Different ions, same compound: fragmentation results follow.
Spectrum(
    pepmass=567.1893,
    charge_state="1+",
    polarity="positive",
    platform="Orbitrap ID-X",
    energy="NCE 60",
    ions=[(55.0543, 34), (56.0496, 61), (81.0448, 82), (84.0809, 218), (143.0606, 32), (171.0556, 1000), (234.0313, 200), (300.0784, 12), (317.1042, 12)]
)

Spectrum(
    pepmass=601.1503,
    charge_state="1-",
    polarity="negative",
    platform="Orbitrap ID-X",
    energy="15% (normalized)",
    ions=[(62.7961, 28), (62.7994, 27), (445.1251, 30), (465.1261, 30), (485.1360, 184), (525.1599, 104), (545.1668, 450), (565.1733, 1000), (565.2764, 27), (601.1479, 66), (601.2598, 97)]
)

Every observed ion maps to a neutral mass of 566.1820 from 567.1893 as [M+H]+; 566.1809 from 601.1503 as [M+Cl]-.
Q: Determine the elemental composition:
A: C27H25F3N8OS
Q: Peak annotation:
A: from the [M+H]+ precursor, 234.0313 C8H7F3N3S+; 171.0556 C10H7N2O+; 84.0809 C5H10N+; 81.0448 C4H5N2+; 56.0496 C3H6N+
Q: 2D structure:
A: N#Cc1cc2cc(CN3CCC(Nc4ncnc5sc(CC(F)(F)F)cc45)CC3)c(O)cc2n1Cc1cn[nH]c1
